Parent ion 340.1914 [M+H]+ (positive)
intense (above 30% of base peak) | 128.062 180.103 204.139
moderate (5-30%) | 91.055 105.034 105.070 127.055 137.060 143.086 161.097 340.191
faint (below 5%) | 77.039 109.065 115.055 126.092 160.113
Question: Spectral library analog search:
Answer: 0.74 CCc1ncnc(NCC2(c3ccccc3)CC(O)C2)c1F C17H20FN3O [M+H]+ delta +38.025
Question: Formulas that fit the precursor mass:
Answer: C14H25N7OS (0.0 ppm), C21H25NO3 (+2.0 ppm), C12H30N5O2PS (-4.9 ppm), C14H30FN3OS2 (+7.9 ppm); 32 CHNOPSFCl formulas within 10 ppm
Question: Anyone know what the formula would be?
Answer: C21H25NO3
Question: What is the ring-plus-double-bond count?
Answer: 10
Question: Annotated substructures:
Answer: amide; methoxy; benzene ring
Question: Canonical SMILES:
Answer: COc1cccc2c1OCCN(C(=O)CCC(C)c1ccccc1)C2
Question: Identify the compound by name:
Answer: 1-(9-methoxy-2,3,4,5-tetrahydro-1,4-benzoxazepin-4-yl)-4-phenylpentan-1-one
Question: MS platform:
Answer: Bruker timsTOF Pro 2
Question: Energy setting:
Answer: 20/40/60 eV combined
Question: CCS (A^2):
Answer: 179.9
